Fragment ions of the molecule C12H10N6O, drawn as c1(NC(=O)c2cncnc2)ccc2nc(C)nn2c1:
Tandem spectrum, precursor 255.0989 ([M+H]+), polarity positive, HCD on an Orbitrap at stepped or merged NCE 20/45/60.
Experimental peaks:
up to 5% | 81.044 [C4H5N2+],82.028,109.039 [C5H5N2O+],149.082 [C7H9N4+],175.061 [C8H7N4O+]
5 to 30% | 80.036 [C4H4N2+],107.024 [C5H3N2O+],121.063,122.071,148.074 [C7H8N4+],150.066
over 30% | 255.099 [C12H11N6O+]
